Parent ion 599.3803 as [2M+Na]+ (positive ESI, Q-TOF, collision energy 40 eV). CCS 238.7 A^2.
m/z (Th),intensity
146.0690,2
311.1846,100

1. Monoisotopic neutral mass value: 288.1950
2. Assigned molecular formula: C16H24N4O
3. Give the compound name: 3-(2-cyclohexylcyclopropyl)-1-methyl-1-[(pyrazin-2-yl)methyl]urea
4. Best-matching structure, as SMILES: CN(Cc1cnccn1)C(=O)NC1CC1C1CCCCC1
